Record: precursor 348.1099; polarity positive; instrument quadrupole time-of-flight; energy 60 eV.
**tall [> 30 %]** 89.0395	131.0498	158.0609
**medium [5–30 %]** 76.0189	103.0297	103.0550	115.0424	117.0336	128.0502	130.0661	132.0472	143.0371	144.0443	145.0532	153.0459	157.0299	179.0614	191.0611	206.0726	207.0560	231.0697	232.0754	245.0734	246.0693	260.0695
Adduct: [M+H]+
Formula: C18H13N5O3
Smiles: Cn1c(-c2nc(-c3ccc(C(N)=O)nc3)no2)cc2ccccc2c1=O
